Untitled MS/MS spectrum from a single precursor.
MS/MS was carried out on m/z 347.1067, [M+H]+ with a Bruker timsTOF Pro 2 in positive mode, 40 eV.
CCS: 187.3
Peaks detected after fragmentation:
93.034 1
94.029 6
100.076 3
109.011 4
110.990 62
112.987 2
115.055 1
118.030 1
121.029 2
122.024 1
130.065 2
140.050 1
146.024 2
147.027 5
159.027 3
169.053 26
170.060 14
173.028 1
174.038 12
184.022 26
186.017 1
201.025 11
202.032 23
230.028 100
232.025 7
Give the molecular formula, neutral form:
C17H18N2O4S
Structure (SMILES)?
c1ccsc1C(=O)Nc1cccc(C(=O)NCCCC(=O)OC)c1
Compound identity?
methyl 4-{[3-(thiophene-2-amido)phenyl]formamido}butanoate
